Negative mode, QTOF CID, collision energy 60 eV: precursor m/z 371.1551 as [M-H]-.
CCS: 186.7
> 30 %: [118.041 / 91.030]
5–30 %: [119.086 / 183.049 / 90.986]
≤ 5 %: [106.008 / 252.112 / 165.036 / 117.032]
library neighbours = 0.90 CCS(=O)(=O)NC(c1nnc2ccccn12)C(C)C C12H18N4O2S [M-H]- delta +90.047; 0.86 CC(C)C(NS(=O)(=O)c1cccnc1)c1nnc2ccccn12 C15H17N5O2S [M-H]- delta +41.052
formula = C19H24N4O2S
fragments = 183.049 C9H11O2S-, 119.086 C9H11-, 118.041 C6H4N3-
groups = sulfonamide, benzene ring, pyridine
smiles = CCCC(NS(=O)(=O)c1c(C)cc(C)cc1C)c1nnc2ccccn12
